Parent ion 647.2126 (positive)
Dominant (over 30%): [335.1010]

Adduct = [2M+Na]+
Formula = C17H16N2O4
Instrument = Bruker timsTOF Pro 2
Collision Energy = 20 eV
Ccs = 290.6
